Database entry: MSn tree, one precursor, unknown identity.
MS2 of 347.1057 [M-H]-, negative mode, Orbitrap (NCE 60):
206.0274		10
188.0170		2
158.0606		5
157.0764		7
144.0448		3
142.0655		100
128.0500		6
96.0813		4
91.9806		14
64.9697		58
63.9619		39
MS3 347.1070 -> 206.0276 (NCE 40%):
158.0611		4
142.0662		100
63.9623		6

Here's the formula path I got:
C17H19N2O4S- -(C7H11NO2)-> C10H8NO2S-
Molecular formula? C17H20N2O4S. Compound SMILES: CCC1C(C(=O)O)CCN1S(=O)(=O)c1c(C)ccc2cccnc12. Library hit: 2-ethyl-1-[(7-methylquinolin-8-yl)sulfonyl]pyrrolidine-3-carboxylic acid.
